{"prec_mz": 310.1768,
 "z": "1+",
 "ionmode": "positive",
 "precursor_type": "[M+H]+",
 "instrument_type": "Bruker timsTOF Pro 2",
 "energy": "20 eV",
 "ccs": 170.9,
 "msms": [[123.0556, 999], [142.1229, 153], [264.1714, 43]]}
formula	C15H23N3O4
groups	carboxylic acid; amide; pyrazole
smiles	CCOC1CC(NC(=O)c2cn(C)nc2C)(C(=O)O)C1(C)C
